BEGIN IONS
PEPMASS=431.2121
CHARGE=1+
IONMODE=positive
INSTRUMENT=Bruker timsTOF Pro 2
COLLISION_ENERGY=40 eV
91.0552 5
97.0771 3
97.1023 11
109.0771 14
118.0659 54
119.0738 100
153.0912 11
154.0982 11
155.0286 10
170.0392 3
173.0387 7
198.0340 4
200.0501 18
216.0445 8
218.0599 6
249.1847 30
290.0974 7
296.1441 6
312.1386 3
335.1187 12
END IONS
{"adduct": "[M+H]+", "formula": "C22H30N4O3S", "fragments": "335.1187 C15H19N4O3S+; 155.0286 C6H7N2OS+; 154.0982 C7H12N3O+; 119.0738 C8H9N+; 118.0659 C8H8N+; 109.0771 C6H9N2+; 97.1023 C7H13+; 91.0552 C7H7+", "smiles": "Cc1nn(CC(=O)NC2CCCCC2C)c(C)c1S(=O)(=O)N1CCc2ccccc21", "name": "2-[4-(2,3-dihydro-1H-indole-1-sulfonyl)-3,5-dimethyl-1H-pyrazol-1-yl]-N-(2-methylcyclohexyl)acetamide"}
